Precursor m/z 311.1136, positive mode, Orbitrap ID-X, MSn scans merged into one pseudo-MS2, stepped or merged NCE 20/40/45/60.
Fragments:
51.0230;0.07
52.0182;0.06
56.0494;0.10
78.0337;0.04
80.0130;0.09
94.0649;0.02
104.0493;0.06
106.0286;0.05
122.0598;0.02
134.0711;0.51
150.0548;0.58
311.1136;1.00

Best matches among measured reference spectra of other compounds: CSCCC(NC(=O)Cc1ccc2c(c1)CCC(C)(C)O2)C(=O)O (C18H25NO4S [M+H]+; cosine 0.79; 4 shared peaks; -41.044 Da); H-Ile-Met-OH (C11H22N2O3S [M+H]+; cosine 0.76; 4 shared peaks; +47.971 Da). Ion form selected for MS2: [M+H]+. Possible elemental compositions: C16H14N4O3 (-0.9 ppm), C15H22Cl2F2 (-1.1 ppm), C11H15ClN8O (+1.9 ppm), C10H19ClF4N2O2 (-2.6 ppm), C13H20F2O4S (+4.2 ppm); 25 CHNOPSFCl formulas within 5 ppm. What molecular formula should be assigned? C16H14N4O3. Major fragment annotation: 150.0548 C8H8NO2+, 134.0711 C7H8N3+, 106.0286 C6H4NO+, 104.0493 C7H6N+, 78.0337 C5H4N+. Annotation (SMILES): Cc1cn2nc(C(=O)Nc3ccc4c(c3)OCCO4)ccc2n1.
